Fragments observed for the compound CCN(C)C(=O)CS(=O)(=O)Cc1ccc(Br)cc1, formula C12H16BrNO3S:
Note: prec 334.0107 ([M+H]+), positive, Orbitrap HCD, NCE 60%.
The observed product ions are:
	{72.0806, 2} = C4H10N+
	{89.0383, 6} = C7H5+
	{90.0462, 23} = C7H6+
	{168.9649, 100} = C7H6Br+
